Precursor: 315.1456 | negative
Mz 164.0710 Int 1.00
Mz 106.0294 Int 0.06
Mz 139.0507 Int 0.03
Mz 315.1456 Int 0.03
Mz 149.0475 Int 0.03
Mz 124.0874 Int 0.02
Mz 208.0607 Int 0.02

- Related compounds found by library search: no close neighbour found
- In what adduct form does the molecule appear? [M-H]-
- Molecular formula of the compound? C16H20N4O3
- Putative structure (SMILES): c1(CC)nn(C)cc1NC(=O)Nc1ccc2c(c1)OC(C)(C)O2
- Instrument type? Orbitrap ID-X
- Collision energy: NCE 20
